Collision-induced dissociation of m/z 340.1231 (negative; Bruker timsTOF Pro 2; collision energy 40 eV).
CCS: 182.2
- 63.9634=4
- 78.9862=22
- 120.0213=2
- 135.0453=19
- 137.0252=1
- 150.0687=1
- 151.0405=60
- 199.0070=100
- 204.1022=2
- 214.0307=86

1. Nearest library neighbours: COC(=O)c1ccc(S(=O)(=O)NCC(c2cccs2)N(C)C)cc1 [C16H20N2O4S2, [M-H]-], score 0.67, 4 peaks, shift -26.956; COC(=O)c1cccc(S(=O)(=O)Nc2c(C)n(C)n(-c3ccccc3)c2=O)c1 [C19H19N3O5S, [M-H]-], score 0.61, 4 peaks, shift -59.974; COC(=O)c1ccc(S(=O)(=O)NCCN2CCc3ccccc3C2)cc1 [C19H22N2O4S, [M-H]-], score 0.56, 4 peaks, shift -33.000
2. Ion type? [M-H]-
3. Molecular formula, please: C16H23NO5S
4. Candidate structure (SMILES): COc1cc(C)c(S(=O)(=O)CC(=O)NC2CCCC2)cc1OC
